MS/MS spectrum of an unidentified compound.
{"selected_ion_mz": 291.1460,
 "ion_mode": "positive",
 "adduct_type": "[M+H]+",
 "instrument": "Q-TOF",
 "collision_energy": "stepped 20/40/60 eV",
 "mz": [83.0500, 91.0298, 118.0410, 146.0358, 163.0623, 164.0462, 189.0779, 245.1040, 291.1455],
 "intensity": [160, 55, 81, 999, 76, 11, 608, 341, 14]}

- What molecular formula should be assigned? C14H18N4O3
- SMILES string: O(CC)C(=O)C(C)C(C)NC(=O)c1cc2ncccn2n1
